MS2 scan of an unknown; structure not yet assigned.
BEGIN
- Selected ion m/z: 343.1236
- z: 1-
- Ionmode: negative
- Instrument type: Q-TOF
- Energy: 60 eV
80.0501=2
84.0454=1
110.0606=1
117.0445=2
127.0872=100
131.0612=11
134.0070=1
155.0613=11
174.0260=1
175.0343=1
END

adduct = [M-H]-
neutral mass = 344.1307
formula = C17H20N4O2S
groups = amide, urea, pyridine, piperidine, thiophene
smiles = O=C(Nc1cccnc1-c1ccc(C)s1)N1CCCC(C(N)=O)C1
name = N1-[2-(5-methylthiophen-2-yl)pyridin-3-yl]piperidine-1,3-dicarboxamide
